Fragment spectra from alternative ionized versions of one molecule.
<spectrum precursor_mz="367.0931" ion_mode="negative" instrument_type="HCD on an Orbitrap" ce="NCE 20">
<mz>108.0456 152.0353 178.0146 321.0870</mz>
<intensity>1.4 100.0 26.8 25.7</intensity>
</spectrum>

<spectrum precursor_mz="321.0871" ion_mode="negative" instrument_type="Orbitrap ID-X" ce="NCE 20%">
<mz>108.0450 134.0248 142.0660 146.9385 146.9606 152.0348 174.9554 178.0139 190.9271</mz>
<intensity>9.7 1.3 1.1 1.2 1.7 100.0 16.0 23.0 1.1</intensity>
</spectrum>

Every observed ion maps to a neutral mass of 322.0949 from 367.0931 as [M+HCOO]-, 322.0944 from 321.0871 as [M-H]-.
{"formula": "C18H14N2O4", "fragments": "from the [M+HCOO]- precursor, 321.0870 C18H13N2O4-; 178.0146 C8H4NO4-; 152.0353 C7H6NO3-", "smiles": "O=C(Nc1cc(O)cc(C(=O)O)c1)Nc1ccc2ccccc2c1", "name": "FzM1.8"}
